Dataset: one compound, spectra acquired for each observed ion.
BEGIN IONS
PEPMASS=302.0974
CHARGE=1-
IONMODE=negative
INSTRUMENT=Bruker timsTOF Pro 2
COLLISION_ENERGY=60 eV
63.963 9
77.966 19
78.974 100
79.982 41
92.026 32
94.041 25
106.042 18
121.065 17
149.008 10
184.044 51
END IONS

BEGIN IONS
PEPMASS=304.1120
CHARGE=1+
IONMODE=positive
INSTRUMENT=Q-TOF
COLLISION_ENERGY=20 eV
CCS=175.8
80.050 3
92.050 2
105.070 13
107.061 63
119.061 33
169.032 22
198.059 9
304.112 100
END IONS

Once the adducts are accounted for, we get 303.1047 from 302.0974 as [M-H]-, 303.1047 from 304.1120 as [M+H]+.
Q: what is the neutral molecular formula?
C15H17N3O2S
Note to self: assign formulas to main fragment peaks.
from the [M+H]+ precursor, 198.059 C9H12NO2S+; 169.032 C8H9O2S+; 119.061 C7H7N2+; 107.061 C6H7N2+; 105.070 C8H9+
Any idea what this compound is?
2-ethyl-N-{[1-(prop-2-yn-1-yl)-1H-pyrazol-4-yl]methyl}benzene-1-sulfonamide
Enter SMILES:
C#CCn1cc(CNS(=O)(=O)c2ccccc2CC)cn1
